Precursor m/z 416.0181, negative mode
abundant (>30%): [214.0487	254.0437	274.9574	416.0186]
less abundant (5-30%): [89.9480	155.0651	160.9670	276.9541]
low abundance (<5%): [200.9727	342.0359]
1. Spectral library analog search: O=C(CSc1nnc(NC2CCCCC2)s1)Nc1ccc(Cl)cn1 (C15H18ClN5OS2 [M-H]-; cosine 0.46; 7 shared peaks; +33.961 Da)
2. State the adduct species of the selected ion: [M-H]-
3. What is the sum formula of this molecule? C15H17Cl2N5OS2
4. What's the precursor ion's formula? C15H16Cl2N5OS2-
5. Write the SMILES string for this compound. O=C(CSc1nnc(NC2CCCCC2)s1)Nc1ncc(Cl)cc1Cl
6. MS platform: Bruker timsTOF Pro 2
7. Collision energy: 20 eV
8. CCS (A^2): 196.5
